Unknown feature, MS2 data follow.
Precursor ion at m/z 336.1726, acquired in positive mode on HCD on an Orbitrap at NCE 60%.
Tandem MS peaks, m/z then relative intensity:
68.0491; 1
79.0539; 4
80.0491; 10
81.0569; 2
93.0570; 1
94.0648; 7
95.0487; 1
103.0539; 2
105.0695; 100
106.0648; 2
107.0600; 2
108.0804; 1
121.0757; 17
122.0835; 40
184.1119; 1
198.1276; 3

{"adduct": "[M+H]+", "formula": "C17H25N3O2S", "groups": "tertiary amine; sulfonamide; benzene ring", "smiles": "Cc1cccc(CS(=O)(=O)NCC(c2cccn2C)N(C)C)c1"}
